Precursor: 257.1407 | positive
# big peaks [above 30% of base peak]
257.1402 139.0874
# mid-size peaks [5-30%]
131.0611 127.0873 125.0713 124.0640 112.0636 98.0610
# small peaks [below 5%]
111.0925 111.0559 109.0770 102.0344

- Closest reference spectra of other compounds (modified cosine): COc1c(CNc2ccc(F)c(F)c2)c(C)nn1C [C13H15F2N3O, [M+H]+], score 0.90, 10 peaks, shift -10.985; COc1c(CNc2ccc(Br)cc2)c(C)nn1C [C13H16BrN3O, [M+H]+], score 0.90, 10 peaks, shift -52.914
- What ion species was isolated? [M+H]+
- Elemental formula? C14H16N4O
- Deduce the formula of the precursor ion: C14H17N4O+
- Assign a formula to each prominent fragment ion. 139.0874 C7H11N2O+, 131.0611 C8H7N2+, 127.0873 C6H11N2O+, 125.0713 C6H9N2O+, 124.0640 C6H8N2O+, 112.0636 C5H8N2O+, 111.0925 C6H11N2+, 111.0559 C5H7N2O+
- Present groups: methoxy; aniline nitrogen; nitrile; benzene ring; pyrazole
- Candidate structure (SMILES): c1cc(C#N)ccc1NCc1c(C)nn(C)c1OC
- MS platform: Bruker timsTOF Pro 2
- Collision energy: 20/40/60 eV combined
